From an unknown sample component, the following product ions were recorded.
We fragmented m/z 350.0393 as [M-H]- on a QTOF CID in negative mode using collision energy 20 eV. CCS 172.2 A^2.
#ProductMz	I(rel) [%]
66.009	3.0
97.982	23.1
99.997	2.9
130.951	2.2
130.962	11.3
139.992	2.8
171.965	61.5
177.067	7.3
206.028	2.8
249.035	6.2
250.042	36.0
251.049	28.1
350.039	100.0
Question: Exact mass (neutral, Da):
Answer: 351.0460
Question: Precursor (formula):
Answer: C13H12N5O3S2-
Question: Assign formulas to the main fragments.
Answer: 251.049 C11H11N2O3S-, 250.042 C6H12N5O2S2-, 177.067 C9H9N2O2-, 171.965 C4H2N3OS2-, 97.982 C2N3S-
Question: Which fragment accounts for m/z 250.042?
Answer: C6H12N5O2S2-
Question: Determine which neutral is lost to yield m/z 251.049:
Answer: C2HN3S
Question: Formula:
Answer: C13H13N5O3S2
Question: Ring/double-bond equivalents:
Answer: 10
Question: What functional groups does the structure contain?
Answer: amide, thioether, benzene ring
Question: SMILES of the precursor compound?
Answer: c1(SCC(=O)N2CC(C(N)=O)Oc3ccccc32)nnc(N)s1
